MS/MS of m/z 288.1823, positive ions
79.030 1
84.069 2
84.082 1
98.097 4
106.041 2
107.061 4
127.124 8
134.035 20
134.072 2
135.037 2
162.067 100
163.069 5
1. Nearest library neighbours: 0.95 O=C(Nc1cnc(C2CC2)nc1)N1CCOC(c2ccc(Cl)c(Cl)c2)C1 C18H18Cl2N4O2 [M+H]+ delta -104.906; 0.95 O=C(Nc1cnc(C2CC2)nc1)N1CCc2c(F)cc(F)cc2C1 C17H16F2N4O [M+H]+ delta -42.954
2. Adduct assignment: [M+H]+
3. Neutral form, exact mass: 287.1746
4. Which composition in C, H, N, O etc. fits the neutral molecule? C15H21N5O
5. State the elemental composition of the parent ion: C15H22N5O+
6. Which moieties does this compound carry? tertiary amine, urea, piperazine, pyrimidine
7. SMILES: O=C(Nc1cnc(C2CC2)nc1)N1CCN(C2CC2)CC1
8. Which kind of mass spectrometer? Bruker timsTOF Pro 2
9. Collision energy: 40 eV
10. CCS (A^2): 261.4
